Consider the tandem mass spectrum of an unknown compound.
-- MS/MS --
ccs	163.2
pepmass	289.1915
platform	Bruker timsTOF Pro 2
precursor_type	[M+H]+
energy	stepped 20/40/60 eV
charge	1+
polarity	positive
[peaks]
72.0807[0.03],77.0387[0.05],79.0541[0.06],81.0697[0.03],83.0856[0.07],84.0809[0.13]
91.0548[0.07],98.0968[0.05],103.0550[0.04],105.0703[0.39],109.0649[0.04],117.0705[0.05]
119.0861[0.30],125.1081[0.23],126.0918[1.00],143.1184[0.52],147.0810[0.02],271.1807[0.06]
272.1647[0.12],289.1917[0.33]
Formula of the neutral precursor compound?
C17H24N2O2
Which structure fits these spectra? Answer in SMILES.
Cc1ccccc1CCC(=O)NC1CCC(=O)NC1(C)C
